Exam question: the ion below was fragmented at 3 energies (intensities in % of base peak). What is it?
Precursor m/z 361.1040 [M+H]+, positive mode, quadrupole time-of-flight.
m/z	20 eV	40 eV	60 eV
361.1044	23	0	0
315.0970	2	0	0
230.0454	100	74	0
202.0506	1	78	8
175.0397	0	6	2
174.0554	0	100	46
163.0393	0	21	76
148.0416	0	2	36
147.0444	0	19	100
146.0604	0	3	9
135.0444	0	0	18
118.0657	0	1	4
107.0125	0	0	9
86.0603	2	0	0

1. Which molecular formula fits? C17H16N2O7
2. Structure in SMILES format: n1coc(-c2ccc3c(c2)OCCO3)c1C(=O)N1CCOC(C(=O)O)C1
